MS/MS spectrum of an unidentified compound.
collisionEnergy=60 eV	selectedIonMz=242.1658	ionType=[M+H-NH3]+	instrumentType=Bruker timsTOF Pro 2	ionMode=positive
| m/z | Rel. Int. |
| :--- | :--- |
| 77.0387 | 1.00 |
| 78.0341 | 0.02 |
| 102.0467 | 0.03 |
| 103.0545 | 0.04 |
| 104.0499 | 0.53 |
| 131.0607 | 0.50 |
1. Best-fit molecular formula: C15H22N4
2. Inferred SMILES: C1CCCCC(N)CN1Cc1n[nH]c2ccccc12
3. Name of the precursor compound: 1-[(1H-indazol-3-yl)methyl]azocan-3-amine
